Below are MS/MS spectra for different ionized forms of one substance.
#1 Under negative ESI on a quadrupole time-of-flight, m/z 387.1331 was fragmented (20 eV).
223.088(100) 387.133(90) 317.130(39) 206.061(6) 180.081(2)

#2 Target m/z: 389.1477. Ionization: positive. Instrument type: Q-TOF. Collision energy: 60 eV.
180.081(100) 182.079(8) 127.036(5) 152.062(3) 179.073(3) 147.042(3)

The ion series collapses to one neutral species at 388.1404 from 387.1331 as [M-H]-, 388.1404 from 389.1477 as [M+H]+.
{"formula": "C21H19F3N2O2", "fragments": "from the [M-H]- precursor, 317.130 C20H17N2O2-, 223.088 C14H11N2O-, 206.061 C14H8NO-", "smiles": "O=C(Cc1cccc2c1[nH]c1ccccc12)N1CC2CC1CC2(O)C(F)(F)F", "name": "2-(9H-carbazol-1-yl)-1-[5-hydroxy-5-(trifluoromethyl)-2-azabicyclo[2.2.1]heptan-2-yl]ethan-1-one"}
